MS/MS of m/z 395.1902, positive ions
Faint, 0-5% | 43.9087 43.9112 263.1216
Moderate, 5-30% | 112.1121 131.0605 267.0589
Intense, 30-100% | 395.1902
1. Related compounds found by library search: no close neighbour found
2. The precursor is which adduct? [M+H]+
3. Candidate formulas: C16H25F3N4O4 (+0.3 ppm), C22H26N4OS (+0.5 ppm), C11H23FN10O5 (-1.9 ppm), C11H26ClF3N8O2 (+2.5 ppm); 52 CHNOPSFCl formulas within 5 ppm
4. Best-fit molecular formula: C22H26N4OS
5. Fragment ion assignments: 267.0589 C15H11N2OS+; 131.0605 C8H7N2+; 112.1121 C7H14N+
6. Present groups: amide; tertiary amine; thioether; benzene ring; pyridine; piperidine; imidazole
7. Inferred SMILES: CN1CCC(CNC(=O)c2ccccc2SCc2cn3ccccc3n2)CC1
8. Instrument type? Orbitrap ID-X
9. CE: NCE 20
